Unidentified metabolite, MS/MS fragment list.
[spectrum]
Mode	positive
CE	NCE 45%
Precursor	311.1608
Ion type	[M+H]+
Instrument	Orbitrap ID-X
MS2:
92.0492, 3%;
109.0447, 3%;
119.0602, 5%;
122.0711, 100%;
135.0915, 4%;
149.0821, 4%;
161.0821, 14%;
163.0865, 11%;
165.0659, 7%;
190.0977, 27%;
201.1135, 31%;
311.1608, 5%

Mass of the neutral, [M+H]+ basis: 311.1608 - 1.0073 = 310.1535 Da
A 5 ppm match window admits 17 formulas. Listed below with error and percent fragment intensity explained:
C8H19F5N6O -1.7 ppm, 15%
C11H18F4N6 +2.0 ppm, 53%
C16H18N6O -2.2 ppm, 95%
C8H20ClFN10 -3.1 ppm, 33%
The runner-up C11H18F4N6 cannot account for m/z 190.0977, which C16H18N6O explains as C10H12N3O+.
We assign C16H18N6O, which fits the MS/MS peaks best (-2.2 ppm; RDBE = 11).
Identify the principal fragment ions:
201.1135 C11H13N4+, loss of C5H6N2O
190.0977 C10H12N3O+, loss of C6H7N3
161.0821 C8H9N4+, loss of C8H10N2O
149.0821 C7H9N4+, loss of C9H10N2O
135.0915 C8H11N2+, loss of C8H8N4O
122.0711 C6H8N3+, loss of C10H11N3O
119.0602 C7H7N2+, loss of C9H12N4O
The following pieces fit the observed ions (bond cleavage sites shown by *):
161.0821 *N1CCN(c2ncccn2)CC1
119.0602 *c1cc2c(nn1)CCC2
The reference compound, O=C(c1cc2c(nn1)CCC2)N1CCN(c2ncccn2)CC1, has the formula C16H18N6O.
